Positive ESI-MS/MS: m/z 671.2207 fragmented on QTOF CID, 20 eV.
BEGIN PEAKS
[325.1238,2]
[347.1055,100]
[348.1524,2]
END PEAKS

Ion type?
[2M+Na]+
Neutral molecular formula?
C15H18ClFN4O
